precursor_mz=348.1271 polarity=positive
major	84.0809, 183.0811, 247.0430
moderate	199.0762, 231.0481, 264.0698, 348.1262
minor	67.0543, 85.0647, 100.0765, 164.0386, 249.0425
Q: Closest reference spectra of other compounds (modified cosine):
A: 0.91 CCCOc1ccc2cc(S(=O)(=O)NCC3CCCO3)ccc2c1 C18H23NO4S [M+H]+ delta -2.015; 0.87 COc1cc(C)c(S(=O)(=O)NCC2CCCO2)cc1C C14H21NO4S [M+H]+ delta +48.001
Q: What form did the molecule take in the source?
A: [M+H]+
Q: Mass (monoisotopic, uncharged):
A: 347.1191
Q: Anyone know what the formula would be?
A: C18H21NO4S
Q: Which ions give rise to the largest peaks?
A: 264.0698 C13H14NO3S+, 247.0430 C13H11O3S+, 231.0481 C13H11O2S+, 183.0811 C13H11O+, 84.0809 C5H10N+
Q: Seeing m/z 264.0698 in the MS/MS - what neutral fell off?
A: C5H8O
Q: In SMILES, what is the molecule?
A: c1cc(OC)ccc1-c1ccc(S(=O)(=O)NCC2CCCO2)cc1
Q: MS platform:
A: Bruker timsTOF Pro 2
Q: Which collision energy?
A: 20 eV
Q: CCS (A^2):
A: 185.9
